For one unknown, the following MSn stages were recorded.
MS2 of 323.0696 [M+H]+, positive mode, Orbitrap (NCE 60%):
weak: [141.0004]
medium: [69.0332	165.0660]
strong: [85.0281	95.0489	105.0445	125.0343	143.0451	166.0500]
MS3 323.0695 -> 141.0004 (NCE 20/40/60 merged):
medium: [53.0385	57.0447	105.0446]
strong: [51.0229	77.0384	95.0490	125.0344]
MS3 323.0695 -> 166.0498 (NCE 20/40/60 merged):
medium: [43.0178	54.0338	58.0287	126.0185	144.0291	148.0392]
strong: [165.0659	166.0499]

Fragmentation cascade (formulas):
C14H15N2O5S+ -(C8H10N2O3)-> C6H5O2S+
C14H15N2O5S+ -(C6H7NO2S)-> C8H8NO3+
- Formula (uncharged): C14H14N2O5S
- Deduced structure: CC(=NNS(=O)(=O)c1ccccc1)c1c(O)cc(C)oc1=O
